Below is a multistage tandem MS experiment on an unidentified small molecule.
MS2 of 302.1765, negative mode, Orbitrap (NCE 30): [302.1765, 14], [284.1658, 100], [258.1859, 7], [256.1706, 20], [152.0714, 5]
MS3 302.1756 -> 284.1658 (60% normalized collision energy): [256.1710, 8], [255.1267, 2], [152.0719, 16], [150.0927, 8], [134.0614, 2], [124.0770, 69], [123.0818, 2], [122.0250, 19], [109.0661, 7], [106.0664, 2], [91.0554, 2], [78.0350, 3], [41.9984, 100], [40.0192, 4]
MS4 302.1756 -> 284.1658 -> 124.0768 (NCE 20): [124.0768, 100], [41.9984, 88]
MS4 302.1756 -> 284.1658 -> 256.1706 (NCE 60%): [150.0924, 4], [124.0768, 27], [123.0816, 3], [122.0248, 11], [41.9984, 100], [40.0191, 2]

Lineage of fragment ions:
C18H24NO3- -(H2O)-> C18H22NO2- -(C11H12O)-> C7H10NO-
C18H24NO3- -(H2O)-> C18H22NO2- -(CO)-> C17H22NO-
{"adduct": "[M-H]-", "formula": "C18H25NO3", "smiles": "CC(CCc1ccccc1)NC(=O)C1CCCCC1C(=O)O"}
